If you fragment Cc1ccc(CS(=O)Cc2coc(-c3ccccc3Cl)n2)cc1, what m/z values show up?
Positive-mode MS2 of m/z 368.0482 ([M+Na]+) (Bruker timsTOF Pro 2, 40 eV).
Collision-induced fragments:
strong (>30%): 215.012 262.978
weak (<5%): 188.026 207.038 216.020 281.056
Ion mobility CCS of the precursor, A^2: 177.7
